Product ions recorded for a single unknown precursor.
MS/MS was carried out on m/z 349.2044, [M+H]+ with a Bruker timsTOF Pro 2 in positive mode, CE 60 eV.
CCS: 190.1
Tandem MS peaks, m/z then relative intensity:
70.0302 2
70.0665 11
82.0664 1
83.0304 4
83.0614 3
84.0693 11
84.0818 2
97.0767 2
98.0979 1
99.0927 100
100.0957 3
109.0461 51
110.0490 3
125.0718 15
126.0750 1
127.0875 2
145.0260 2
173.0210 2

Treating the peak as [M+H]+ leaves a neutral of 349.2044 - 1.0073 = 348.1971 Da.
Of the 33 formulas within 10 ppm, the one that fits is C18H25FN4O2 (+2.8 ppm, RDBE 8).
Top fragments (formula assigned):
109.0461 C7H6F+, loss of C11H20N4O2; fluorobenzyl
99.0927 C5H11N2+, loss of C13H15FN2O2
84.0693 C4H8N2+, loss of C14H18FN2O2
83.0614 C4H7N2+, loss of C14H19FN2O2
70.0665 C4H8N+, loss of C14H18FN3O2; pyrrolinium (proline/pyrrolidine immonium)
Assigned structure O=C(CN1CCN(C(=O)NCc2ccc(F)cc2)CC1)N1CCCC1; molecular formula C18H25FN4O2.
